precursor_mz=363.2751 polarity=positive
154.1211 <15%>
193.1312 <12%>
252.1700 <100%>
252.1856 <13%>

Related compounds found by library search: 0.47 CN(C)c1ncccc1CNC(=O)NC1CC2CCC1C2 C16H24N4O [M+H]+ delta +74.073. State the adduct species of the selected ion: [M+NH4]+. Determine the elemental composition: C20H31N3O2. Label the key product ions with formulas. 252.1700 C13H22N3O2+, 154.1211 C9H16NO+. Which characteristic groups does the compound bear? amide, tertiary amine, piperazine. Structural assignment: CN1CCN(C(=O)C2(C)CC=CC2)CC1CNC(=O)C1(C)CC=CC1. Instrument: Bruker timsTOF Pro 2. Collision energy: 20 eV. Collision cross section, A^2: 187.7.
